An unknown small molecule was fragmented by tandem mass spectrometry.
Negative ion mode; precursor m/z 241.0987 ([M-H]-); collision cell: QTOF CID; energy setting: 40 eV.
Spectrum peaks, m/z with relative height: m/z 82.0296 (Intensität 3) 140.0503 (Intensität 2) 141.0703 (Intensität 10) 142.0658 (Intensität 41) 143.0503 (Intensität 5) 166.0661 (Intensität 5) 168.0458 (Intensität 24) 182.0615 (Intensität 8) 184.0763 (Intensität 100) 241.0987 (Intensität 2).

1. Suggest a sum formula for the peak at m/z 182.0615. C12H8NO-
2. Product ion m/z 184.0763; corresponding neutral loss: C2H3NO
3. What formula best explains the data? C14H14N2O2
4. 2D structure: CNC(=O)c1cc(-c2ccccc2)c(C)[nH]c1=O
